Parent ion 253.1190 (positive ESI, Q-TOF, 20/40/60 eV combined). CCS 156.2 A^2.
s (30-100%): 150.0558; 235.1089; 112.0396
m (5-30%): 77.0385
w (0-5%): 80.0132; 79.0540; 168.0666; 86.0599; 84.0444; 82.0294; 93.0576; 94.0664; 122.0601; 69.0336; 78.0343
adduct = [M+H]+
formula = C12H16N2O4
groups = carboxylic acid, amide
smiles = O=C(O)CCCNC(=O)c1noc2c1CCCC2
